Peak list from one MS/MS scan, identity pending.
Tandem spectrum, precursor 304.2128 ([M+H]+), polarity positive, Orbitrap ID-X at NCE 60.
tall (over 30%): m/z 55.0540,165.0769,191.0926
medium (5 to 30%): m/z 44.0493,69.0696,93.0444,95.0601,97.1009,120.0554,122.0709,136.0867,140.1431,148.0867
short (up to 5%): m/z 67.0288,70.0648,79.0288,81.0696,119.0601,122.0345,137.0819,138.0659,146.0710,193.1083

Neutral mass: 303.2059. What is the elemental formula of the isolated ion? C16H26N5O+. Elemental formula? C16H25N5O. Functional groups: amide, tertiary amine, aniline nitrogen, piperazine, pyrimidine. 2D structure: NC(=O)c1cc(N2CCN(CC3CCCCC3)CC2)ncn1.
